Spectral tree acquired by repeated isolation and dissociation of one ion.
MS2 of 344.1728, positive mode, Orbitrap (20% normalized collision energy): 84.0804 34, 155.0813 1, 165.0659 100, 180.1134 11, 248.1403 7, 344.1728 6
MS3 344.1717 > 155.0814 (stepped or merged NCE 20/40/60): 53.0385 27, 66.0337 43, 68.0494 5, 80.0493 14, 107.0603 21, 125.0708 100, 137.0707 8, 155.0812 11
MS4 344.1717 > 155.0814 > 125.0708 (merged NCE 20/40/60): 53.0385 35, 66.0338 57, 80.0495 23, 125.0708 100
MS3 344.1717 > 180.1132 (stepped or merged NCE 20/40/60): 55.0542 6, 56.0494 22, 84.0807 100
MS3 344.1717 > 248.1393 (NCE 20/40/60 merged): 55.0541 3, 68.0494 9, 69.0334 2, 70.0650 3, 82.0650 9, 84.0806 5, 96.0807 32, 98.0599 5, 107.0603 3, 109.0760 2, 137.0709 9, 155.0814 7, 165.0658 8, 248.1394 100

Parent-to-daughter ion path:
C17H22N5O3+ -(C8H8N2O2)-> C9H14N3O+
C17H22N5O3+ -(C4H4N2O)-> C13H18N3O2+
Adduct	[M+H]+
Formula	C17H21N5O3
Smiles	Cc1ncn(CC(=O)N2CCCC(Oc3ncccn3)C2)c(=O)c1C
